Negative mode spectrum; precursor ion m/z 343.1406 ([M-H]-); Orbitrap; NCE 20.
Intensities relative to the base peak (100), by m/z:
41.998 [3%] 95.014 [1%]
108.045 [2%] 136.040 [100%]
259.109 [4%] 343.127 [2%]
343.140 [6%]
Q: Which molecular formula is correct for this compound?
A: C17H20N4O4
Q: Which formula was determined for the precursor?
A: C17H19N4O4-
Q: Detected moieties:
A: urea, benzene ring
Q: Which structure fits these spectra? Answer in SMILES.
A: Cc1noc(C2(NC(=O)Nc3ccc4c(c3)OCO4)CCCCC2)n1
